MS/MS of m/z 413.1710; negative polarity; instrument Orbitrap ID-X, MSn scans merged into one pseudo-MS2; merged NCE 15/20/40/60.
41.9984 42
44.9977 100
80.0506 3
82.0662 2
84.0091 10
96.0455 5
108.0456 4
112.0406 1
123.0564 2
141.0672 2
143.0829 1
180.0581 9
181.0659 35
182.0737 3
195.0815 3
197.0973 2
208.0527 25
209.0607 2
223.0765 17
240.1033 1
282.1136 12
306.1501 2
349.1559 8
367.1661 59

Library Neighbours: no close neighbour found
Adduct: [M+HCOO]-
Formula: C21H24N2O4
Precursor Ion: C22H25N2O6-
Fragments: 367.1661 C21H23N2O4-, 223.0765 C15H11O2-, 208.0527 C14H8O2-, 181.0659 C13H9O-, 41.9984 CNO-
Smiles: c1cccc(-c2ccc(OC)cc2C(=O)N2CC(O)C(CC(N)=O)C2)c1C
